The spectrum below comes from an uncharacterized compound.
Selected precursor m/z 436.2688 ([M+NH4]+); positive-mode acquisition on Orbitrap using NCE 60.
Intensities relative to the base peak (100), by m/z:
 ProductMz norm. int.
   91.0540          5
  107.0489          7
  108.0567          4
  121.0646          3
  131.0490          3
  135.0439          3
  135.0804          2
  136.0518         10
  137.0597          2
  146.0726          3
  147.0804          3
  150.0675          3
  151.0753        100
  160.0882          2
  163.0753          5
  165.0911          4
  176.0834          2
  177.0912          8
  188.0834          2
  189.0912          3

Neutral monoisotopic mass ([M+NH4]+): 436.2688 - 18.0338 = 418.2350 Da
Q: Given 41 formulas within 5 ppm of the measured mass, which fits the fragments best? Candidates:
C24H34O6 -1.3 ppm, 100%
C25H35FO2S +1.9 ppm, 100%
C15H28F2N10O2 -3.6 ppm, 95%
C25H30N4O2 -4.5 ppm, 100%
C16H32FN8O2P -4.8 ppm, 98%
Result: C24H34O6 (-1.3 ppm, RDBE 8). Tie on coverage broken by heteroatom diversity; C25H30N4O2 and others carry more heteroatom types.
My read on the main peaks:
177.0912 C11H13O2+, loss of C13H25NO4
165.0911 C10H13O2+, loss of C14H25NO4
163.0753 C10H11O2+, loss of C14H27NO4
151.0753 C9H11O2+, loss of C15H27NO4
136.0518 C8H8O2+, loss of C16H30NO4
131.0490 C9H7O+, loss of C15H31NO5
108.0567 C7H8O+, loss of C17H30NO5
107.0489 C7H7O+, loss of C17H31NO5; hydroxybenzyl
91.0540 C7H7+, loss of C17H31NO6; benzyl/tropylium
Which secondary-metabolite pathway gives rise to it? Shikimates and Phenylpropanoids / Lignans / Dibenzylbutane lignans
Organism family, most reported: Phyllanthaceae
Our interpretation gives Phyllanthin (C24H34O6): COCC(Cc1ccc(OC)c(OC)c1)C(COC)Cc1ccc(OC)c(OC)c1
